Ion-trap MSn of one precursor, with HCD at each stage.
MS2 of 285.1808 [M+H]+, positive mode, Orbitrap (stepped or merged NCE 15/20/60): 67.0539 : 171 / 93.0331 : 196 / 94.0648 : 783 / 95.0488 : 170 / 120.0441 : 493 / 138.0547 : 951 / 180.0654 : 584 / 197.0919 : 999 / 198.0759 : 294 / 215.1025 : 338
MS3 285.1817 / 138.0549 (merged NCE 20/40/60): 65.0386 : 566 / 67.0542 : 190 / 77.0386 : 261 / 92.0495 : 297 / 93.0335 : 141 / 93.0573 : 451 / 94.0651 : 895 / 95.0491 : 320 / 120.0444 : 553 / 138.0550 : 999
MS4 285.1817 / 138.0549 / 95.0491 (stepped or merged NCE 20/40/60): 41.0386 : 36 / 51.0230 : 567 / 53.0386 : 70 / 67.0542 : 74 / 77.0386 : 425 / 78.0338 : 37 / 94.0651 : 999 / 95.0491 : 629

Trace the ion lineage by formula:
C14H25N2O4+, minus C7H17NO2 gives C7H8NO2+, minus CHNO gives C6H7O+
Neutral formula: C14H24N2O4. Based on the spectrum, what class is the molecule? Organic acids and derivatives > Carboxylic acids and derivatives > Amino acids, peptides, and analogues. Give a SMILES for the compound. CCC(CC)OC1C=C(C(=O)O)CC(N)C1NC(C)=O. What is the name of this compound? Oseltamivir acid.
